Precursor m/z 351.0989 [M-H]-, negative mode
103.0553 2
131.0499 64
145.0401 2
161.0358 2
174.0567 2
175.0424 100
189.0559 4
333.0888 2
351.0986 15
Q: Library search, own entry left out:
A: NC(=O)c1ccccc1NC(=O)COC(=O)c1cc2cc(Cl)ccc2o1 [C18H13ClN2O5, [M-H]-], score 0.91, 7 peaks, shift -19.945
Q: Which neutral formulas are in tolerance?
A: C19H16N2O5 (+0.7 ppm), C12H21F5N2S2 (-1.3 ppm), C14H16F4N2O4 (+4.4 ppm), C14H19ClF6O (+9.4 ppm); 108 CHNOPSFCl formulas within 10 ppm
Q: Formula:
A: C19H16N2O5
Q: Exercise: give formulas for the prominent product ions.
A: 189.0559 C11H9O3-; 131.0499 C9H7O-
Q: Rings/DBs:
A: 13
Q: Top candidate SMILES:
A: Cc1c(C(=O)OCC(=O)Nc2ccccc2C(N)=O)oc2ccccc12
Q: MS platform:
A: Bruker timsTOF Pro 2
Q: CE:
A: 20 eV
Q: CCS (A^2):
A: 187.1
